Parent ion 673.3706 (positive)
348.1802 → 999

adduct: [2M+Na]+
formula: C18H23N5O
fragments: 348.1802 C18H23N5NaO+
instrument: Bruker timsTOF Pro 2
collision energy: 60 eV
ccs: 247.7
